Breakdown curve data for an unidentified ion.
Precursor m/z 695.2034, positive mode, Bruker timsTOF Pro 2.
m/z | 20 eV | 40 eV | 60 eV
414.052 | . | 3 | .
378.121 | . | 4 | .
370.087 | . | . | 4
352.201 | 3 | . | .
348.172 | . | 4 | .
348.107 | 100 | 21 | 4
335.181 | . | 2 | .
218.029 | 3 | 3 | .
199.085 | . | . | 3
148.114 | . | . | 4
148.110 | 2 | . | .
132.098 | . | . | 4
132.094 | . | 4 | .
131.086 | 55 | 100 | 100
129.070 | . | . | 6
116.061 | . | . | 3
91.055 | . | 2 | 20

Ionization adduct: [2M+H]+. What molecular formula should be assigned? C18H18FNO3S. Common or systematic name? N-[cyclopropyl(phenyl)methyl]-2-(2-fluorobenzenesulfonyl)acetamide. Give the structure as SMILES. O=C(CS(=O)(=O)c1ccccc1F)NC(c1ccccc1)C1CC1.
